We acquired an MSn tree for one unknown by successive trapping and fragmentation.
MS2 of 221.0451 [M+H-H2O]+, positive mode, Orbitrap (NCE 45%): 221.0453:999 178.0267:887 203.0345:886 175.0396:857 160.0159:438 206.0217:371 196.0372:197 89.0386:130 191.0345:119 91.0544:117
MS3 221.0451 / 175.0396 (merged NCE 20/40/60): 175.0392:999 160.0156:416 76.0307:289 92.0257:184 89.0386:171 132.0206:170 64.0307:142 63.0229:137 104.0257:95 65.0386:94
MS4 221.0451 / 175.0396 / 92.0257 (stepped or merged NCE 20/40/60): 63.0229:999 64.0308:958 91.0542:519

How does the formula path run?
C11H9O5+, minus CH2O2 gives C10H7O3+, minus C4H3O2 gives C6H4O+
What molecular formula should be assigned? C11H10O6
Structure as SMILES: COc1cc2c(c(O)c1C(=O)O)C(=O)OCC2
